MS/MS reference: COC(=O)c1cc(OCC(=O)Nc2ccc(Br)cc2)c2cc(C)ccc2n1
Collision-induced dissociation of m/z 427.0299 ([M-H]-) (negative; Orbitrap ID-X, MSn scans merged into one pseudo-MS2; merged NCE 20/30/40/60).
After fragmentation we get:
65.9982   0.222; 129.0579   0.188 = C9H7N-; 157.0526   0.139 = C10H7NO-; 158.0604   0.247 = C10H8NO-; 216.0657   1.000 = C12H10NO3-
